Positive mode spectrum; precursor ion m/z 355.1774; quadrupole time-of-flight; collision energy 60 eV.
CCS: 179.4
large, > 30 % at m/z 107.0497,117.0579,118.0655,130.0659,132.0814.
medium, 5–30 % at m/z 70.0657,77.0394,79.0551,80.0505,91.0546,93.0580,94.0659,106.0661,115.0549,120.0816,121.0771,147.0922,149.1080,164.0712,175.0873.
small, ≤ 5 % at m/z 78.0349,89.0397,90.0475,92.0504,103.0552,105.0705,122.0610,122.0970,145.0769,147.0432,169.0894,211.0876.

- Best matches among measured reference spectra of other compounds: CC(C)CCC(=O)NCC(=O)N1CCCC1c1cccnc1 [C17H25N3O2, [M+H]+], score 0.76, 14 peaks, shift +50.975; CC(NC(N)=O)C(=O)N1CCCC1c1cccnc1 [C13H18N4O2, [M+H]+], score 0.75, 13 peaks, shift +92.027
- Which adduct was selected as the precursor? [M+H]+
- Which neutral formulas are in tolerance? C19H22N4O3 (+2.6 ppm), C15H27FO8 (+3.2 ppm), C11H26N6O5S (+4.5 ppm), C18H26O7 (+6.4 ppm), C24H22N2O (-8.7 ppm); 50 CHNOPSFCl formulas within 10 ppm
- Empirical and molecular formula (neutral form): C19H22N4O3
- Groups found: amide; urea; benzene ring; pyridine; pyrrolidine
- What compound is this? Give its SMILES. NC(=O)COc1cccc(CNC(=O)N2CCCC2c2cccnc2)c1
